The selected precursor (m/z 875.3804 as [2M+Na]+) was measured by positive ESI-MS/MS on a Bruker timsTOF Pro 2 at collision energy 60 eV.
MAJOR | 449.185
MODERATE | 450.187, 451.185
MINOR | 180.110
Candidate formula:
C19H30N4O5S
What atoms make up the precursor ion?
C38H60N8NaO10S2+
Identify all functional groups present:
amide, lactam, methoxy, tertiary amine, sulfonamide, benzene ring, piperazine
What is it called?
(2S)-2-(4-methoxybenzenesulfonamido)-3-methyl-N-[2-(4-methyl-3-oxopiperazin-1-yl)ethyl]butanamide
Deduced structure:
N1(CCNC(=O)C(NS(=O)(=O)c2ccc(OC)cc2)C(C)C)CCN(C)C(=O)C1
